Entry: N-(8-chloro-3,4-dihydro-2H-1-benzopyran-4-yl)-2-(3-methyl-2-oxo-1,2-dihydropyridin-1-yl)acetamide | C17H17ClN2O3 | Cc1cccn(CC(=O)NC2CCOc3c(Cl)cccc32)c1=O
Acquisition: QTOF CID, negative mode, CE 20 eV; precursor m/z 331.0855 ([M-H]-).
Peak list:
* 122.0610|119 C7H8NO-
* 126.9952|123 C6H4ClO-
* 154.0064|184 C7H5ClNO-
* 165.0665|54 C8H9N2O2-
* 182.0376|64 C9H9ClNO-
* 208.0180|53 C10H7ClNO2-
* 303.0543|616 C15H12ClN2O3-
* 331.0864|999 C17H16ClN2O3-
Ion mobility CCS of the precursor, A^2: 180.4
